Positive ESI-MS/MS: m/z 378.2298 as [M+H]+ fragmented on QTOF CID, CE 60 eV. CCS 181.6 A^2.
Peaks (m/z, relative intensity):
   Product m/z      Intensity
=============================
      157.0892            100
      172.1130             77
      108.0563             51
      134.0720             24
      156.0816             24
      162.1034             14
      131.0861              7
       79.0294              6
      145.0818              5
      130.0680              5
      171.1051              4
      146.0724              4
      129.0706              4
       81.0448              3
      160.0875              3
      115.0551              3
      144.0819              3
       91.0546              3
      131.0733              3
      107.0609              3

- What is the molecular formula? C22H27N5O
- Translate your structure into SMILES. Cc1ccc2c(CCNC(=O)C3CCN(c4cnccn4)CC3)cn(C)c2c1
